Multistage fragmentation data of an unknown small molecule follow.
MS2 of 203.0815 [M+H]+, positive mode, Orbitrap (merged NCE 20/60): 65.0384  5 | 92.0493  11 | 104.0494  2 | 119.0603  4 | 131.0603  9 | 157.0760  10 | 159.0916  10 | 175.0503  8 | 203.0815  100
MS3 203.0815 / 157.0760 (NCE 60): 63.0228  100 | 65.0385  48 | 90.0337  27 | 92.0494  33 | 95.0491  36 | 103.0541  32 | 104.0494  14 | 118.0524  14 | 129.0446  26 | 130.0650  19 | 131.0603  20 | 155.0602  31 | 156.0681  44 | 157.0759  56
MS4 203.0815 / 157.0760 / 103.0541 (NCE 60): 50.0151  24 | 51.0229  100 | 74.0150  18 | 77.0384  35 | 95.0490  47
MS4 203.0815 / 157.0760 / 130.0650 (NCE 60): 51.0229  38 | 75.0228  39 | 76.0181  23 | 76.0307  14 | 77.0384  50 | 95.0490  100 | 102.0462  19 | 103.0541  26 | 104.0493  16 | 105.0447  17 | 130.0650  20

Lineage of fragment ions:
C11H11N2O2+, minus CH2O2 gives C10H9N2+, minus C2H2N2 gives C8H7+
C11H11N2O2+, minus CH2O2 gives C10H9N2+, minus CHN gives C9H8N+
- Which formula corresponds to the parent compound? C11H10N2O2
- Inferred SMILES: OC(=O)c1ccc2nc3n(c2c1)CCC3
